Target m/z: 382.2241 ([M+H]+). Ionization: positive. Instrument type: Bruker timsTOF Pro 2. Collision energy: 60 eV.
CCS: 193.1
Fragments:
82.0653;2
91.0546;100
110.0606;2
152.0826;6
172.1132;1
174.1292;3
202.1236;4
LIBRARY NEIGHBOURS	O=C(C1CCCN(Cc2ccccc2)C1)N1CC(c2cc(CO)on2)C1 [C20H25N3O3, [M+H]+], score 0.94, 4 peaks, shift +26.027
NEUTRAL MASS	381.2165
FORMULA	C21H27N5O2
PRECURSOR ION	C21H28N5O2+
FRAGMENTS	202.1236 C13H16NO+, 152.0826 C7H10N3O+, 91.0546 C7H7+
SMILES	Nc1nc(O)cc(C2CCN(C(=O)C3CCN(Cc4ccccc4)CC3)C2)n1
